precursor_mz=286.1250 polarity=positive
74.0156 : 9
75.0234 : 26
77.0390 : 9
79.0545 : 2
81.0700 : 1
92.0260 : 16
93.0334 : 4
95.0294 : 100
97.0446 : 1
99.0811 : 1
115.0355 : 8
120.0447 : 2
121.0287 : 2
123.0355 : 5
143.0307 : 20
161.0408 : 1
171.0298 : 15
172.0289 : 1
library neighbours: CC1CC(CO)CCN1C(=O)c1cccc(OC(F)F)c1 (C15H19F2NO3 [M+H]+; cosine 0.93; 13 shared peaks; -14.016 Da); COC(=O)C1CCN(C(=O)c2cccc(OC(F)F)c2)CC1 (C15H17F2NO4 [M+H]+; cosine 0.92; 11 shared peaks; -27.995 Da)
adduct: [M+H]+
formula: C14H17F2NO3
rdbe: 6
groups: amide; benzene ring
smiles: CC1OCCC1(C)NC(=O)c1cccc(OC(F)F)c1
instrument: Bruker timsTOF Pro 2
collision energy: 60 eV
ccs: 162.9
